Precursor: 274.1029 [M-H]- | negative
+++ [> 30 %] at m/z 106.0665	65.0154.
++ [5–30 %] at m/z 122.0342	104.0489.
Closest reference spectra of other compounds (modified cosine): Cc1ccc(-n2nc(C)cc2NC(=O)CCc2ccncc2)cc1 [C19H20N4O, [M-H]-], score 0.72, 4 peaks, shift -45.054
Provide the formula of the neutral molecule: C14H17N3OS
What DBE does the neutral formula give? 8
Proposed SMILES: n1(-c2ccc(C)cc2)nc(C)cc1NC(=O)CSC
MS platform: Bruker timsTOF Pro 2
Energy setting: 60 eV
Collision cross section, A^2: 168.8
